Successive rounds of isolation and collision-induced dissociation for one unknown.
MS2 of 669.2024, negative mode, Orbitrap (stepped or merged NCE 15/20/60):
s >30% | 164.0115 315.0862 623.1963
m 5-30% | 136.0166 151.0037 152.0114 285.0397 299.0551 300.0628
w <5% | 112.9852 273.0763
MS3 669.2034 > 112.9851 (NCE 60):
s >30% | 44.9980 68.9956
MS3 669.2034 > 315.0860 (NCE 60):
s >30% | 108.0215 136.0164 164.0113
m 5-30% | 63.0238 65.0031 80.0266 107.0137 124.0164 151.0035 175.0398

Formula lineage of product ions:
C30H37O17- -(C13H22O11)-> C17H15O6-
Question: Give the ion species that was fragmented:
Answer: [M+HCOO]-
Question: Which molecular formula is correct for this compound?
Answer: C29H36O15
Question: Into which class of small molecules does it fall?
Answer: Flavonoids / Flavonoid glycosides
Question: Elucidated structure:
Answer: C(OC1OC(C)C(O)C(O)C1O)C1OC(Oc2cc(O)c(C(=O)C=Cc3ccc(OC)c(O)c3)c(OC)c2)C(O)C(O)C1O
Question: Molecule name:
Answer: Hesperidin methylchalcone
